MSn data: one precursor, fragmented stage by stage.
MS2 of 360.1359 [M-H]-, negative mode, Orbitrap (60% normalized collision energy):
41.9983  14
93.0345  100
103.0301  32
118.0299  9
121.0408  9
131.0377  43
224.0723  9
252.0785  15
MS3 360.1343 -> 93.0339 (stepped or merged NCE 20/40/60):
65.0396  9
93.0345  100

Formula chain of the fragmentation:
C21H18N3O3- -(C15H13N3O2)-> C6H5O-
Q: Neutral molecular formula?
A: C21H19N3O3
Q: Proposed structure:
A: COc1ccc(C=NNC(=O)c2cccnc2)cc1COc1ccccc1
